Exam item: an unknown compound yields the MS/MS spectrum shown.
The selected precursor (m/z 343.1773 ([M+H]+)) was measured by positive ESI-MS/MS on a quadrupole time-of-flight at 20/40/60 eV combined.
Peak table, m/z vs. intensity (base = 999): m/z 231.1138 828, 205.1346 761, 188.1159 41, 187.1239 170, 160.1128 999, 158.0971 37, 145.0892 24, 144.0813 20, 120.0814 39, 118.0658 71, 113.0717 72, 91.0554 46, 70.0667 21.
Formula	C18H22N4O3
Smiles	Cc1ccc(N2CCCC(NC(=O)NCc3cc(C)on3)C2=O)cc1
